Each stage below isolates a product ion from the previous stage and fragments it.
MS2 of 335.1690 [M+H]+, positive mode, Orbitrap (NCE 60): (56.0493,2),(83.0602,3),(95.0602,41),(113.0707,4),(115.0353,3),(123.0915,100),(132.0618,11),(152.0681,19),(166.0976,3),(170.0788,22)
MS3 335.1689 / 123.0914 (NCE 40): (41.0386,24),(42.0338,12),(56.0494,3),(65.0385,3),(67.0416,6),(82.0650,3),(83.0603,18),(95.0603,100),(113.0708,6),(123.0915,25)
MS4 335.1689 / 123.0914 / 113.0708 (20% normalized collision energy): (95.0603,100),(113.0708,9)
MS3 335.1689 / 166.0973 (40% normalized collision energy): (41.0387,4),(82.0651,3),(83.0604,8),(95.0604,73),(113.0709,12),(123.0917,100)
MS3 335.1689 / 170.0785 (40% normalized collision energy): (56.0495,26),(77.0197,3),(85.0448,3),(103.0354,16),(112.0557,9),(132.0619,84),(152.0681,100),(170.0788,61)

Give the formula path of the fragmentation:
C14H22F3N4O2+, minus C7H11F3N2O2 gives C7H11N2+
C14H22F3N4O2+, minus C6H10F3NO gives C8H12N3O+
C14H22F3N4O2+, minus C8H11N3O gives C6H11F3NO+
Elemental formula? C14H21F3N4O2
SMILES: Cc1cc(CC(C)NC(=O)N2CCC(O)(C(F)(F)F)CC2)n[nH]1
